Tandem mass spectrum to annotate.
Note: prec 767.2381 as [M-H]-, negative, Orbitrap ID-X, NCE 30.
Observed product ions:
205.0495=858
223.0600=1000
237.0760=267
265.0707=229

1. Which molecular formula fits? C35H44O19
2. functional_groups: ester, phenol, alcohol, methoxy, glycoside, benzene ring
3. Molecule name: Tenuifoliside C
4. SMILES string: COc1cc(C=CC(=O)OCC2OC(OC3(CO)OC(CO)C(O)C3OC(=O)C=Cc3cc(OC)c(OC)c(OC)c3)C(O)C(O)C2O)cc(OC)c1O
5. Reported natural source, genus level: Polygala
